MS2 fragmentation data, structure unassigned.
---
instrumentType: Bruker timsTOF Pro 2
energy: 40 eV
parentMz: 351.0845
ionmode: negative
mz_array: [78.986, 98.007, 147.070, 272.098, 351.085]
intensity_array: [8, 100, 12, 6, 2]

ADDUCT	[M-H]-
FORMULA	C16H20N2O3S2
SMILES	Cc1cnc(C(C)(C)NC(=O)c2cccc(CS(C)(=O)=O)c2)s1
NAME	3-(methanesulfonylmethyl)-N-[2-(5-methyl-1,3-thiazol-2-yl)propan-2-yl]benzamide
